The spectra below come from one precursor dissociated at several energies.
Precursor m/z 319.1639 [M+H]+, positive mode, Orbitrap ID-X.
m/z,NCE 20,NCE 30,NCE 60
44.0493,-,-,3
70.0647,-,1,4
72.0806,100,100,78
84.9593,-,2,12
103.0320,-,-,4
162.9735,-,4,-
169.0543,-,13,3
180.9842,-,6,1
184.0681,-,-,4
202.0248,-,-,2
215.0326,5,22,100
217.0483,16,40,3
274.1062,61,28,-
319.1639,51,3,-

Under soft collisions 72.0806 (C4H10N+) leads; under hard collisions 215.0326 (C13H8FS+) leads.
- Best-fit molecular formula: C18H23FN2S
- Suggested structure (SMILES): CN(C)CCN(C)Cc1ccccc1Sc1ccccc1F
